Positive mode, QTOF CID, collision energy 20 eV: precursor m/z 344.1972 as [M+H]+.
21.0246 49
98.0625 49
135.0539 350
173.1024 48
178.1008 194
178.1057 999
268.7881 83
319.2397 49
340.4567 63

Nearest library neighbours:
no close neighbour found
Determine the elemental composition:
C19H25N3O3
Which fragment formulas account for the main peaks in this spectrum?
135.0539 C7H7N2O+
SMILES:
COc1ccc2c(c1)CCCN(C(=O)NC(C)c1c(C)noc1C)C2
